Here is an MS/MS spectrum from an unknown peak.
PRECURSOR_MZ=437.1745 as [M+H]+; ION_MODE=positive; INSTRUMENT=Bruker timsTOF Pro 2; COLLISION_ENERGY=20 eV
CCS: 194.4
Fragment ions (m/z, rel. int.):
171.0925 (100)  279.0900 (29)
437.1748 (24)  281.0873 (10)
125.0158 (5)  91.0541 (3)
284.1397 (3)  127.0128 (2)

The [M+H]+ assignment implies a neutral mass of 437.1745 - 1.0073 = 436.1672 Da.
Mass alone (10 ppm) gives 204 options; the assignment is C24H25ClN4O2, error +1.4 ppm, RDBE 14.
Major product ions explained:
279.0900 C14H16ClN2O2+, loss of C10H10N2
171.0925 C11H11N2+, loss of C13H15ClN2O2
125.0158 C7H6Cl+, loss of C17H20N4O2; chlorobenzyl
Substructures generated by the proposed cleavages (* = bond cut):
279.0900 *CN(C)C(=O)C1CC(=O)N(Cc2ccccc2Cl)C1
171.0925 *Cc1cnn(Cc2ccccc2)c1
125.0158 *Cc1ccccc1Cl
We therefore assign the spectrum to c1c(CN(C)C(=O)C2CC(=O)N(Cc3ccccc3Cl)C2)cnn1Cc1ccccc1, a compound of formula C24H25ClN4O2.
Stereochemistry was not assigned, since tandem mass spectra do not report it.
